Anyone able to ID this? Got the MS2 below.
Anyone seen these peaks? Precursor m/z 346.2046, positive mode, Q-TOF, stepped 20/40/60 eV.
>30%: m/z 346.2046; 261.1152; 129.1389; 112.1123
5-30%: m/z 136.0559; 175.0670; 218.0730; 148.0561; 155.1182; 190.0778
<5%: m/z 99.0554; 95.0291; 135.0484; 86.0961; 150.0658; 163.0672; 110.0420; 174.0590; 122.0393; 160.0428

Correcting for [M+H]+, the parent compound comes out at 346.2046 - 1.0073 = 345.1973 Da.
Exam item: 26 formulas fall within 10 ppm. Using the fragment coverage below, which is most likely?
C10H26ClF2N9 +1.6 ppm, 65%
C18H24FN5O +2.4 ppm, 97%
C18H32FNS2 +3.8 ppm, 47%
C10H28FN7O3S +4.3 ppm, 59%
C13H27N7O2S +7.6 ppm, 43%
Given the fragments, C18H24FN5O is the most plausible formula (+2.4 ppm; RDBE 9).
Product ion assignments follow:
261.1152 C13H14FN4O+, loss of C5H11N
218.0730 C11H9FN3O+, loss of C7H16N2
190.0778 C10H9FN3+, loss of C8H16N2O
175.0670 C10H8FN2+, loss of C8H17N3O
155.1182 C8H15N2O+, loss of C10H10FN3
129.1389 C7H17N2+, loss of C11H8FN3O
112.1123 C7H14N+, loss of C11H11FN4O
99.0554 C4H7N2O+, loss of C14H18FN3
95.0291 C6H4F+, loss of C12H21N5O
Bond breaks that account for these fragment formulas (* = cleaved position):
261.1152 *CCNC(=O)Nc1cnn(-c2ccc(F)cc2)c1C
218.0730 *C(=O)Nc1cnn(-c2ccc(F)cc2)c1C
190.0778 *Nc1cnn(-c2ccc(F)cc2)c1C
175.0670 *c1cnn(-c2ccc(F)cc2)c1C
These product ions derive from Cc1c(NC(=O)NCCN2CCC(C)C2)cnn1-c1ccc(F)cc1, molecular formula C18H24FN5O.
